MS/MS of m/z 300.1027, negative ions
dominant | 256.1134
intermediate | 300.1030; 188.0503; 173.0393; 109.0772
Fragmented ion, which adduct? [M-H]-. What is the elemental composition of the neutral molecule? C12H19N3O4S. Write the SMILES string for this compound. Cc1nn(C)c(C)c1S(=O)(=O)N1CC(C)C(C(=O)O)C1. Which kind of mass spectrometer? Bruker timsTOF Pro 2. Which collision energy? 20/40/60 eV combined. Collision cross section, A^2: 162.6.
